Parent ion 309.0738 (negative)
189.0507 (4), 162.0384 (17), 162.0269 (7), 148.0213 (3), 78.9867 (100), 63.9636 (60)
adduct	[M-H]-
neutral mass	310.0810
formula	C14H18N2O2S2
groups	sulfone, benzene ring, thiazole
smiles	Cc1ccc2sc(NC(C)C3(S(C)(=O)=O)CC3)nc2c1
name	N-[1-(1-methanesulfonylcyclopropyl)ethyl]-5-methyl-1,3-benzothiazol-2-amine
instrument	Bruker timsTOF Pro 2
collision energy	60 eV
ccs	171.9
